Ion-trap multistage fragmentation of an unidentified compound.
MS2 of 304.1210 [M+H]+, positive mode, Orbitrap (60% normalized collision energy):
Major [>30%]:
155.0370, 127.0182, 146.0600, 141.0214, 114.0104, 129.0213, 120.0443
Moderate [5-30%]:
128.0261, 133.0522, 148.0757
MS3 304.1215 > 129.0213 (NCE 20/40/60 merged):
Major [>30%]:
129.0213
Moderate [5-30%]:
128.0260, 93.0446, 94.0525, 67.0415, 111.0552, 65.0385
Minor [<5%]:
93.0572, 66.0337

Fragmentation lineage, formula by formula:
C16H19ClN3O+ -(C11H13NO)-> C5H6ClN2+
Q: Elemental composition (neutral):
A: C16H18ClN3O
Q: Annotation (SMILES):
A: COc1ccccc1N1CCN(c2ccncc2Cl)CC1
